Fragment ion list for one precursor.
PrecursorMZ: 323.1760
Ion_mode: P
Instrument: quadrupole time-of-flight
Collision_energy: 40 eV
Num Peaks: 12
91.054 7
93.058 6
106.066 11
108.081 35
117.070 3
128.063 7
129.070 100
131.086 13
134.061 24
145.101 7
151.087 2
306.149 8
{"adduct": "[M+H]+", "diagnostic_ions": "91.054 = benzyl/tropylium", "formula": "C20H22N2O2", "rdbe": "11", "smiles": "Cc1c(NC(=O)CC2CCc3ccccc3C2)cccc1C(N)=O"}
